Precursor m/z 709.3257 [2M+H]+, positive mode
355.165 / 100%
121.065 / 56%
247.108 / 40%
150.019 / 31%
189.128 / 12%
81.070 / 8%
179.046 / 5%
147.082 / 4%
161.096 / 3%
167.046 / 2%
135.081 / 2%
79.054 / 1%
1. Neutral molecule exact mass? 354.1580
2. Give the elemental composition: C20H22N2O4
3. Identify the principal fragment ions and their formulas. 355.165 C20H23N2O4+; 247.108 C13H15N2O3+; 121.065 C8H9O+
4. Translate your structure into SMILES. COc1ccc(C2CCCCCN2C(=O)c2ccc([N+](=O)[O-])cc2)cc1
5. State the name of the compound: 2-(4-methoxyphenyl)-1-(4-nitrobenzoyl)azepane
6. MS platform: Bruker timsTOF Pro 2
7. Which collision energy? 20/40/60 eV combined
8. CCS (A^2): 263.5
